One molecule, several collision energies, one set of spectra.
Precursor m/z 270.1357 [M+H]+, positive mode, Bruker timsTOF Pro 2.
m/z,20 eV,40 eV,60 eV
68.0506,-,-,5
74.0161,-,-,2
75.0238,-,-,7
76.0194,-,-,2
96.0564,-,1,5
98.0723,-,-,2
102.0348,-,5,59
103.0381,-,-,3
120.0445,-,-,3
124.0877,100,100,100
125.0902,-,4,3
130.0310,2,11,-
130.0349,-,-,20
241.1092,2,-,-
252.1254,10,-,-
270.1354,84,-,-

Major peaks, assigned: 252.1254 C14H14N5+; 124.0877 C6H10N3+; 102.0348 C7H4N+. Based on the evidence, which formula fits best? C14H15N5O. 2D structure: c1(C)nnc(CCNC(=O)c2cccc(C#N)c2)n1C.
